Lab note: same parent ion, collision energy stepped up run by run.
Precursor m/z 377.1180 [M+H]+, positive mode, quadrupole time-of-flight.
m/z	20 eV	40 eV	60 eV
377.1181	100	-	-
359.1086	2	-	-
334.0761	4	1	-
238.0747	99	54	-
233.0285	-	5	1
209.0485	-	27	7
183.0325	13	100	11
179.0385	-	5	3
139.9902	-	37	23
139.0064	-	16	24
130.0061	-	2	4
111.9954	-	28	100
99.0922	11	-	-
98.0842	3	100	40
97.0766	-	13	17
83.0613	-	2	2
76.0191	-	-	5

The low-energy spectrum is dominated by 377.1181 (C18H19ClFN4O2+), the high-energy spectrum by 111.9954 (C5H3ClN+).
fragments: 238.0747 C11H13ClN3O+; 183.0325 C8H8ClN2O+; 139.9902 C6H3ClNO+; 111.9954 C5H3ClN+; 99.0922 C5H11N2+; 98.0842 C5H10N2+; 97.0766 C5H9N2+
formula: C18H18ClFN4O2
smiles: O=C(CN1CCN(C(=O)c2ccc(Cl)cn2)CC1)Nc1ccc(F)cc1
